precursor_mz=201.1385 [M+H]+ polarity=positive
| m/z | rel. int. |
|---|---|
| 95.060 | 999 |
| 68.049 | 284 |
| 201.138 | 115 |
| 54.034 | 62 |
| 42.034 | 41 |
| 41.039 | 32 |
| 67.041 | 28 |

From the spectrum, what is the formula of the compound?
C13H16N2
What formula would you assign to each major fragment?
95.060 C5H7N2+
Structural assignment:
c1cc(C)c(C)c(C(C)c2cnc[nH]2)c1
MS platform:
Orbitrap ID-X, MSn scans merged into one pseudo-MS2
Energy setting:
stepped or merged NCE 20/30/40/60
